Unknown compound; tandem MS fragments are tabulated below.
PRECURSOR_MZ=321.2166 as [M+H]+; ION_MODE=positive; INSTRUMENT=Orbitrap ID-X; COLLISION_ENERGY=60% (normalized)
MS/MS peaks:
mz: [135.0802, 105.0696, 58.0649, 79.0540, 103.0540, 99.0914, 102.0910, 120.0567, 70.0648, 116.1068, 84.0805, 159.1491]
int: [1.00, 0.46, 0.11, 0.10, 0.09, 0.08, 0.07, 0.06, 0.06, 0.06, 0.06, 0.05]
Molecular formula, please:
C18H28N2O3
Present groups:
amide, methoxy, tertiary amine, benzene ring
Output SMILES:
COCCN1CCCN(C(=O)C(C)c2cccc(OC)c2)CC1
